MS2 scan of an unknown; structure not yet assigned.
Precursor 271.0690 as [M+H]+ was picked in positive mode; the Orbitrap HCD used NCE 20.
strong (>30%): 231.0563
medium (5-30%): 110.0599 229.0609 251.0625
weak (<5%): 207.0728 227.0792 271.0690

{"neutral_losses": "FH (hydrogen fluoride) to 251.0625", "formula": "C12H9F3N2O2", "rdbe": "8", "groups": "carboxylic acid; pyridine; trifluoromethyl", "smiles": "O=C(O)c1cn(Cc2ccccn2)cc1C(F)(F)F"}
